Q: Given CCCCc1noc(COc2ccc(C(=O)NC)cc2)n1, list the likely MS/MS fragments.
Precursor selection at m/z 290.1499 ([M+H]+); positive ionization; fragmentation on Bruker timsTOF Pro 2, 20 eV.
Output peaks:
99.092, int 25 (C5H11N2+)
100.076, int 4
107.050, int 24 (C7H7O+)
111.092, int 47 (C6H11N2+)
125.071, int 9 (C6H9N2O+)
133.029, int 6 (C8H5O2+)
134.060, int 6 (C8H8NO+)
136.076, int 4 (C8H10NO+)
139.087, int 11 (C7H11N2O+)
140.095, int 18 (C7H12N2O+)
152.071, int 8 (C8H10NO2+)
164.071, int 73 (C9H10NO2+)
192.066, int 5
233.129, int 4 (C13H17N2O2+)
259.108, int 38 (C14H15N2O3+)
290.151, int 100 (C15H20N3O3+)
CCS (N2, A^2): 177.5
